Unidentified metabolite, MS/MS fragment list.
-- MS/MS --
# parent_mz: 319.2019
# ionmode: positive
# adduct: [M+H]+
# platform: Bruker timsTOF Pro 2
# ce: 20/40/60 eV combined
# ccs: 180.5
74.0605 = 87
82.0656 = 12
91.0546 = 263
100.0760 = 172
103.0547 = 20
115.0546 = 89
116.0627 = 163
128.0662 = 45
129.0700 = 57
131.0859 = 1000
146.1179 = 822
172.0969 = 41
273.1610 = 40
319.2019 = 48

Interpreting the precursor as [M+H]+ gives M = 319.2019 - 1.0073, i.e. 318.1946 Da.
Even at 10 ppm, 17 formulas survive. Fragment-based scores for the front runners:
C18H26N2O3 +0.9 ppm, 98%
C12H27N6O2P +4.1 ppm, 57%
C11H23FN8O2 +5.7 ppm, 57%
C16H23FN6 -6.9 ppm, 57%
C14H22N8O +9.3 ppm, 68%
Only C18H26N2O3 explains m/z 172.0969, assigning it to C8H14NO3+; C14H22N8O does not.
Given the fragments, C18H26N2O3 is the most plausible formula (+0.9 ppm; RDBE 7).
Which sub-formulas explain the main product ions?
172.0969 C8H14NO3+, loss of C10H13N
146.1179 C7H16NO2+, loss of C11H11NO
131.0859 C10H11+, loss of C8H16N2O3
129.0700 C10H9+, loss of C8H18N2O3
116.0627 C9H8+, loss of C9H19N2O3
115.0546 C9H7+, loss of C9H20N2O3
100.0760 C5H10NO+, loss of C13H17NO2; methylene-morpholinium
91.0546 C7H7+, loss of C11H20N2O3; benzyl/tropylium
74.0605 C3H8NO+, loss of C15H19NO2
Explained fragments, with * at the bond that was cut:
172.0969 *C(=O)N1CCOC(COCC)C1
146.1179 *N1CCOC(COCC)C1
131.0859 *Cc1ccc(C2CC2)cc1
129.0700 *Cc1ccc(C2CC2)cc1
Formula C18H26N2O3 - structure CCOCC1CN(C(=O)NCc2ccc(C3CC3)cc2)CCO1.
